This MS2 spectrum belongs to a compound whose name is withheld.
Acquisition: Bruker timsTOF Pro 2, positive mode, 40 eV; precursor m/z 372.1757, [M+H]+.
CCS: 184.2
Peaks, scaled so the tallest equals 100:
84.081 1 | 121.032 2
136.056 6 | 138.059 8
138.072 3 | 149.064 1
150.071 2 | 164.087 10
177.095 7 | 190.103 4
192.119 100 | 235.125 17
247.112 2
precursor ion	C17H27FN3O3S+
formula	C17H26FN3O3S
smiles	CCS(=O)(=O)CCNC(=O)NC1CCCN(c2ccc(F)cc2C)C1
name	3-[2-(ethanesulfonyl)ethyl]-1-[1-(4-fluoro-2-methylphenyl)piperidin-3-yl]urea
